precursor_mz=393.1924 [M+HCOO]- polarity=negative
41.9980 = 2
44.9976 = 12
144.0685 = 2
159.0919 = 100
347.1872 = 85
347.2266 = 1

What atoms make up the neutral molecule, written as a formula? C21H24N4O. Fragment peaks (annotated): 347.1872 C21H23N4O-; 159.0919 C10H11N2-. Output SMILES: Cc1ccc(NC(=O)N2CC(n3c(C(C)C)nc4ccccc43)C2)cc1. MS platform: Orbitrap ID-X. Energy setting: merged NCE 15/20/60.
